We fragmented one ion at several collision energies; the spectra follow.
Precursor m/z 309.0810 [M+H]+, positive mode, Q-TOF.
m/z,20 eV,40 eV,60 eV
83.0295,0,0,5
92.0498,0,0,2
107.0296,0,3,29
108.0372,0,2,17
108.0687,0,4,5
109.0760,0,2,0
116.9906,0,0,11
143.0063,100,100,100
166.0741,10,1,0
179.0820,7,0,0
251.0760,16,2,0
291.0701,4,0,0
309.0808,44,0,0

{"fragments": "251.0760 C13H13ClFN2+; 143.0063 C7H5ClF+; 108.0372 C7H5F+; 107.0296 C7H4F+", "formula": "C15H14ClFN2O2", "smiles": "O=C(CO)Nc1cccc(NCc2ccc(Cl)c(F)c2)c1"}
